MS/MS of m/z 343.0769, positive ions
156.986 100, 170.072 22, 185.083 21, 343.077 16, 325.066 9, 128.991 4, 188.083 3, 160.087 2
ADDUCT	[M+H]+
FORMULA	C17H12ClFN4O
FRAGMENTS	325.066 C17H11ClFN4+, 156.986 C7H3ClFO+, 128.991 C6H3ClF+
SMILES	O=C(Nc1ccc(Nc2ncccn2)cc1)c1c(F)cccc1Cl
NAME	2-chloro-6-fluoro-N-{4-[(pyrimidin-2-yl)amino]phenyl}benzamide
INSTRUMENT	Bruker timsTOF Pro 2
COLLISION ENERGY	40 eV
CCS	185.6
